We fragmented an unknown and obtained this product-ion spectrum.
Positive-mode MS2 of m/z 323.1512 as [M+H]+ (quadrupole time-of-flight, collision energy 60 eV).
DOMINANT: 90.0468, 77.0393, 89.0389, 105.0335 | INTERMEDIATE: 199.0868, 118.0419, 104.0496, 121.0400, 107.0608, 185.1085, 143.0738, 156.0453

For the [M+H]+ case the neutral comes to 323.1512 - 1.0073 = 322.1439 Da.
Within 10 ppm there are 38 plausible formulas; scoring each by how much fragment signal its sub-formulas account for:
C15H19FN4O3 -0.6 ppm, 100%
C18H18N4O2 +2.9 ppm, 100%
C13H19ClN8 +5.6 ppm, 100%
The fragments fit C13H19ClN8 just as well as C18H18N4O2, but the true formula is C18H18N4O2 (+2.9 ppm, RDBE 12).
Diagnostic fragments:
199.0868 C12H11N2O+, loss of C6H8N2O
185.1085 C12H13N2+, loss of C6H6N2O2
121.0400 C6H5N2O+, loss of C12H14N2O
107.0608 C6H7N2+, loss of C12H12N2O2
105.0335 C7H5O+, loss of C11H14N4O; benzoyl
104.0496 C7H6N+, loss of C11H13N3O2
90.0468 C7H6+, loss of C11H13N4O2
89.0389 C7H5+, loss of C11H14N4O2
77.0393 C6H5+, loss of C12H14N4O2; phenyl
Confirmed: Cc1cc(C)n(Cc2ccc(C(=O)Nc3cnccc3O)cc2)n1 (C18H18N4O2).
